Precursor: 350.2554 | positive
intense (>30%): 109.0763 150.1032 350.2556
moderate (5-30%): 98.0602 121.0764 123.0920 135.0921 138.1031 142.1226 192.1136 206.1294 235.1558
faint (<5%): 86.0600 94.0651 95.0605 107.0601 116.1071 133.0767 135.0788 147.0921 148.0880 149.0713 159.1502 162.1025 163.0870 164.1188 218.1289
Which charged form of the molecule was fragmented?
[M+H]+
Formula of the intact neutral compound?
C18H31N5O2
Fragment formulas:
235.1558 C12H19N4O+, 150.1032 C8H12N3+, 138.1031 C7H12N3+, 109.0763 C6H9N2+, 98.0602 C5H8NO+
Any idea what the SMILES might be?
Cc1c(C2CNCC2C(=O)NCCN2CCOC(C)(C)C2)cnn1C
Instrument:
Bruker timsTOF Pro 2
Which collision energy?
20/40/60 eV combined
Collision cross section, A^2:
189.9
